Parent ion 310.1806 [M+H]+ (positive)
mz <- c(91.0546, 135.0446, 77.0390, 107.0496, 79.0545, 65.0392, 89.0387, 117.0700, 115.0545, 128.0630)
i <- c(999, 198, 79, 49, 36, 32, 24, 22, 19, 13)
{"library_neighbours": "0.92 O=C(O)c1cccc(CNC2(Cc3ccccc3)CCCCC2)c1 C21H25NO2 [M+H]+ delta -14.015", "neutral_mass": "309.1729", "candidate_formulas": "C20H23NO2 (+1.4 ppm), C15H26F3NS (-1.6 ppm), C13H20FN7O (+6.4 ppm), C17H27NO2S (-9.5 ppm); 21 CHNOPSFCl formulas within 10 ppm", "formula": "C20H23NO2", "smiles": "CN(Cc1cccc(C(=O)O)c1)C1CCCC1c1ccccc1", "name": "3-{[methyl(2-phenylcyclopentyl)amino]methyl}benzoic acid", "instrument": "Bruker timsTOF Pro 2", "collision_energy": "60 eV", "ccs": "170.5"}
